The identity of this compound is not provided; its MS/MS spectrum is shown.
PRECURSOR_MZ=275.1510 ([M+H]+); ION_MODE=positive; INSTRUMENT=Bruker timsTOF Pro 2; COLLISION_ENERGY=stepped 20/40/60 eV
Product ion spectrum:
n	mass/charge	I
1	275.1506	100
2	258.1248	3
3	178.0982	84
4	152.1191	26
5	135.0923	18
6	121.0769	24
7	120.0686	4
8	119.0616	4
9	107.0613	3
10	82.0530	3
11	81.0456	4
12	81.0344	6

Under [M+H]+, neutral M equals 275.1510 - 1.0073 = 274.1437 Da.
Against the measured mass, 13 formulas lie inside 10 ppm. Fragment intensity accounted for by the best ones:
C14H18N4O2 +2.7 ppm, 100%
C12H23N2O3P -3.3 ppm, 98%
C9H19ClN8 +5.8 ppm, 94%
Consensus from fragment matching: C14H18N4O2 (+2.7 ppm error, RDBE 8).
Explaining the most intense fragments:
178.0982 C9H12N3O+, loss of C5H7NO
152.1191 C8H14N3+, loss of C6H5NO2
135.0923 C8H11N2+, loss of C6H8N2O2
121.0769 C7H9N2+, loss of C7H10N2O2
81.0344 C5H5O+, loss of C9H14N4O
Compound: O=C(NCc1ccoc1)NCC1CCn2ccnc2C1; Formula: C14H18N4O2
